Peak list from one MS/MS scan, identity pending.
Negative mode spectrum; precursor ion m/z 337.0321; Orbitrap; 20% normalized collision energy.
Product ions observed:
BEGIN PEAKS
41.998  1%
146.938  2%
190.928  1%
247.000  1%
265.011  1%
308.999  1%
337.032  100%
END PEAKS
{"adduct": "[M-H]-", "neutral_mass": "338.0395", "formula": "C14H14N2O4S2", "rdbe": "9", "smiles": "c1ccc(C(=O)Nc2sc(C(N)=O)c(C)c2C(=O)OCC)s1"}
